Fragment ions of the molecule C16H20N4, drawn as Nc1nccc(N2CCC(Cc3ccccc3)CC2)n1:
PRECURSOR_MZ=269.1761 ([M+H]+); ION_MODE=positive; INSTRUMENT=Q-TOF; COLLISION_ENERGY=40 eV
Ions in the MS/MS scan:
	269.1763   100
	177.1138   50
	163.0982   18
	161.0944   5
	160.0870   3
	149.0825   19
	136.0746   35
	135.0669   16
	133.0639   15
	131.0860   4
	124.0746   40
	123.0672   47
	122.0718   3
	117.0704   7
	111.0668   5
	110.0591   4
	109.0640   4
	95.0483   25
	94.0405   6
	91.0547   20
CCS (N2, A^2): 172.0
